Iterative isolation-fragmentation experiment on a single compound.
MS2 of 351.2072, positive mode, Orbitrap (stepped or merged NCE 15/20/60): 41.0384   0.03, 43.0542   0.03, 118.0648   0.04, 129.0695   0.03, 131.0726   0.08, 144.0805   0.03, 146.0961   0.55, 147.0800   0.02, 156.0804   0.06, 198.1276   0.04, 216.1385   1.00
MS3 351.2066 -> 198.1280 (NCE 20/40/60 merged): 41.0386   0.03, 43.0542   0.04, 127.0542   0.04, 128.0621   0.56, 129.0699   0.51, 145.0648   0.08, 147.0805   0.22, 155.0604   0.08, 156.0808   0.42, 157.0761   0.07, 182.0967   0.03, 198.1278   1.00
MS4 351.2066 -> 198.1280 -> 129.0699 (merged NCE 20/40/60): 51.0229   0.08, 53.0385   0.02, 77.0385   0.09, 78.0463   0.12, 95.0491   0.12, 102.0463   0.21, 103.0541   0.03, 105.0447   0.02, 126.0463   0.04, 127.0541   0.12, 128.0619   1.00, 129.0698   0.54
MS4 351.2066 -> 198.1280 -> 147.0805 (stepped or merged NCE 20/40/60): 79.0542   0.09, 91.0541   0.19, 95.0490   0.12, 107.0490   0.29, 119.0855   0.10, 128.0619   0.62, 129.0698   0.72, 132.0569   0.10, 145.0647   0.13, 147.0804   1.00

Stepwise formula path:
C22H27N2O2+ -(C8H11NO2)-> C14H16N+ -(C4H7N)-> C10H9+
ADDUCT	[M+H]+
FORMULA	C22H26N2O2
NAME	N-[2-methyl-1-(2-methylpropanoyl)-3,4-dihydro-2H-quinolin-4-yl]-N-phenylacetamide
SMILES	CC(=O)N(c1ccccc1)C1CC(C)N(C(=O)C(C)C)c2ccccc21
